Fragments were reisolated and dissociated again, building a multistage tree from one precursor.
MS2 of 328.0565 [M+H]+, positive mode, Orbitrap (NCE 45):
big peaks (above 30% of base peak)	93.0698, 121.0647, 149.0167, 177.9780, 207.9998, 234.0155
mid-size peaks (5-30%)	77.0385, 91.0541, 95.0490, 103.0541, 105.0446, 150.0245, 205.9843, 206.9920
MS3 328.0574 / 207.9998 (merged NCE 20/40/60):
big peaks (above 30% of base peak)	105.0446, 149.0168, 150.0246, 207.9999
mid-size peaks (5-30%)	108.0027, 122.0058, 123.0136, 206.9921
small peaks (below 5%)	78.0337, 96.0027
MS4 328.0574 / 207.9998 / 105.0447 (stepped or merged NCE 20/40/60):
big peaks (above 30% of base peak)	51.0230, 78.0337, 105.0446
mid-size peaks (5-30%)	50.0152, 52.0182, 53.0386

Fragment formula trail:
C16H14N3OS2+, minus C8H8O gives C8H6N3S2+
1. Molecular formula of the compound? C16H13N3OS2
2. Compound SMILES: c1ccc(OCCSc2nnc3sc4ccccc4n23)cc1
